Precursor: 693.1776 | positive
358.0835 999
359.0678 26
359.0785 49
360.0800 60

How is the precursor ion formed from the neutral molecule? [2M+Na]+. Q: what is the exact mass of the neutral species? 335.0940. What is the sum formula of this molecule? C15H17N3O4S. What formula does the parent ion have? C30H34N6NaO8S2+. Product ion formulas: 358.0835 C15H17N3NaO4S+. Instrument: Bruker timsTOF Pro 2. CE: 40 eV. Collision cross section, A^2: 242.7.
